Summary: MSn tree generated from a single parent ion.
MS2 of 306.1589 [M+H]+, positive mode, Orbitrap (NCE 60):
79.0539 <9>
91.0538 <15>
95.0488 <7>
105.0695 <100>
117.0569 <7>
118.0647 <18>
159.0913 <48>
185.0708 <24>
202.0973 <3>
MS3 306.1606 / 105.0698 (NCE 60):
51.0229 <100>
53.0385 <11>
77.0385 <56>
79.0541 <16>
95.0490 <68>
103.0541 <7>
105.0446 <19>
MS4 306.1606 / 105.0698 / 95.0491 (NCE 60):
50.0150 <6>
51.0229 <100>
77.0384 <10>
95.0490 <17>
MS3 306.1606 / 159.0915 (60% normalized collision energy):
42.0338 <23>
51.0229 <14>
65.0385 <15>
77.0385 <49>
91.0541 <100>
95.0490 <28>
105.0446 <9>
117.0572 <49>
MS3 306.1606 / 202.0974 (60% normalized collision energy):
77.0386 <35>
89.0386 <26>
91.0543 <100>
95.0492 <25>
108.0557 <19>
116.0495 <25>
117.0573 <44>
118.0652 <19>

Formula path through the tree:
C19H20N3O+, minus C11H11N3O gives C8H9+
C19H20N3O+, minus C9H9NO gives C10H11N2+
C19H20N3O+, minus C8H8 gives C11H12N3O+
formula: C19H19N3O
smiles: Cc1cc(C(=O)NC(C)c2ccccc2)n(-c2ccccc2)n1
